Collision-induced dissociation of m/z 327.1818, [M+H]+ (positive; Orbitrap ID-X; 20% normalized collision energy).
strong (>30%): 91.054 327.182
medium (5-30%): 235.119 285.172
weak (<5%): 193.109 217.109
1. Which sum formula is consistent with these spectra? C18H22N4O2
2. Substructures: amide, aniline nitrogen, benzene ring, piperazine, pyrimidine
3. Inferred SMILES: CC(=O)N1CCN(c2nc(C)cc(OCc3ccccc3)n2)CC1
